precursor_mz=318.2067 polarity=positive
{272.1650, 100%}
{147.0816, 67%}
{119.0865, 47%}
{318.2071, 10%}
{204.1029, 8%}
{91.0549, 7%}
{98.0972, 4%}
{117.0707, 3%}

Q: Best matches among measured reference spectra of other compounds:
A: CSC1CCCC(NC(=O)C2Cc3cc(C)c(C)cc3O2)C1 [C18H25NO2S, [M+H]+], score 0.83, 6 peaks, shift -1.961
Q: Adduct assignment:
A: [M+H]+
Q: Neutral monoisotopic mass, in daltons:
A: 317.1991
Q: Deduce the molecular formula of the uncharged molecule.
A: C19H27NO3
Q: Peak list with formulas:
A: 272.1650 C17H22NO2+, 204.1029 C12H14NO2+, 147.0816 C10H11O+, 119.0865 C9H11+, 98.0972 C6H12N+, 91.0549 C7H7+
Q: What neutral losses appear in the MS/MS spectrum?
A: C2H6O (ethanol) to 272.1650
Q: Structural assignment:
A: CCOC1(C)CCN(C(=O)C2COc3cc(C)c(C)cc32)CC1
Q: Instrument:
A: Bruker timsTOF Pro 2
Q: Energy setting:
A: 20/40/60 eV combined
Q: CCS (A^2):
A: 180.3
